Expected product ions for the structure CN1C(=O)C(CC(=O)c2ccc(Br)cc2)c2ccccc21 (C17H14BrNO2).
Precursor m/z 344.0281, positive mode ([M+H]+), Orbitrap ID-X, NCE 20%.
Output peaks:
146.0594/41 [C9H8NO+] 160.0751/17 [C10H10NO+] 182.9439/2 [C7H4BrO+]
298.0226/5 [C16H13BrN+] 326.0175/13 [C17H13BrNO+] 344.0277/100 [C17H15BrNO2+]
